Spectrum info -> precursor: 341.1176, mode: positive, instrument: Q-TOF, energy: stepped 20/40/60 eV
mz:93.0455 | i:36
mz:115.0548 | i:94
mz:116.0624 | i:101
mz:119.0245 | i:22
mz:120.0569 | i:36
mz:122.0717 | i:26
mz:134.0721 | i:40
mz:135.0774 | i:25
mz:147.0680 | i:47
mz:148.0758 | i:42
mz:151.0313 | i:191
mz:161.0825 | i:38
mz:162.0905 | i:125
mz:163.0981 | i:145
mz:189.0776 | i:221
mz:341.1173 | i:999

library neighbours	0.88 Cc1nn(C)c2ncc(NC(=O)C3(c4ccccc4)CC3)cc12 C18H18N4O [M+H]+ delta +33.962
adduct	[M+H]+
formula	C18H17ClN4O
fragments	189.0776 C9H9N4O+; 163.0981 C8H11N4+; 151.0313 C9H8Cl+
smiles	Cc1nn(C)c2ncc(NC(=O)C3CCc4c(Cl)cccc43)cc12
